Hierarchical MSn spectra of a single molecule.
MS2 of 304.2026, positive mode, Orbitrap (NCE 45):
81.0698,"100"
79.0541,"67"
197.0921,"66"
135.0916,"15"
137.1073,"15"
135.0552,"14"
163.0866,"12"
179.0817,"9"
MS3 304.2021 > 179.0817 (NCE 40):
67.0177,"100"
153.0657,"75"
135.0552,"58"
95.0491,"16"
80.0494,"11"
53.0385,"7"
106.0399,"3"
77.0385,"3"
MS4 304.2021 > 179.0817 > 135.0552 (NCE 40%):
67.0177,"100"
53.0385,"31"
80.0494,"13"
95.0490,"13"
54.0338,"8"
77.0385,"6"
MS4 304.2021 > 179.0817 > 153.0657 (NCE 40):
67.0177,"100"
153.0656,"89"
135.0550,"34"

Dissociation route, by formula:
C17H26N3O2+ -(C8H15N)-> C9H11N2O2+ -(C2H4O)-> C7H7N2O+
C17H26N3O2+ -(C8H15N)-> C9H11N2O2+ -(C2H2)-> C7H9N2O2+
Adduct	[M+H]+
Formula	C17H25N3O2
Smiles	CCn1nc2c(c1C(=O)NCC=CC1CC1)CC(C)OC2C
